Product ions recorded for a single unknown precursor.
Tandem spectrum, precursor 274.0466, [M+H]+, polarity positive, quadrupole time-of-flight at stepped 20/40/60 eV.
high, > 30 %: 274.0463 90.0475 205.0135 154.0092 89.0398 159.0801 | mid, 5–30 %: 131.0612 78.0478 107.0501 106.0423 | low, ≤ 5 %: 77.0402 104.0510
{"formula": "C10H9F2N3O2S", "smiles": "O=S(=O)(c1ccc(Cn2cncn2)cc1)C(F)F"}
